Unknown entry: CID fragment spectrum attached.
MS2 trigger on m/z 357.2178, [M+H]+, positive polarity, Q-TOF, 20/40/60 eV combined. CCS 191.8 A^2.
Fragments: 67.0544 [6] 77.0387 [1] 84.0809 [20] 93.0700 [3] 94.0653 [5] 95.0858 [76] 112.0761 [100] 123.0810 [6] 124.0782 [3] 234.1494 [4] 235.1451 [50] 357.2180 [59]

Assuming [M+H]+, subtracting the adduct gives 357.2178 - 1.0073 = 356.2105 Da for the neutral.
42 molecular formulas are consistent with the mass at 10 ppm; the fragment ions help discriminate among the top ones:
C14H28N8OS -0.4 ppm, 100%
C21H28N2O3 +1.5 ppm, 99%
C18H29FN2O4 -1.7 ppm, 99%
C16H29ClN6O +3.9 ppm, 99%
Coverage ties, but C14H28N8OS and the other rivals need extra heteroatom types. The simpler C21H28N2O3 is right (+1.5 ppm; RDBE 9).
Fragment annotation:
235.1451 C13H19N2O2+, loss of C8H10O
112.0761 C6H10NO+, loss of C15H19NO2
95.0858 C7H11+, loss of C14H18N2O3
84.0809 C5H10N+, loss of C16H19NO3; tetrahydropyridinium (piperidine type)
67.0544 C5H7+, loss of C16H22N2O3
Structural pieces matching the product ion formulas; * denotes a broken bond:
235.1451 *N1CCC(C(=O)Nc2ccccc2OC)CC1
95.0858 *C1CC2CCC1C2
84.0809 *C1CCN(*)CC1
67.0544 *C1CCC(*)C1
Hit: 1-{bicyclo[2.2.1]heptane-2-carbonyl}-N-(2-methoxyphenyl)piperidine-4-carboxamide, C21H28N2O3, COc1ccccc1NC(=O)C1CCN(C(=O)C2CC3CCC2C3)CC1
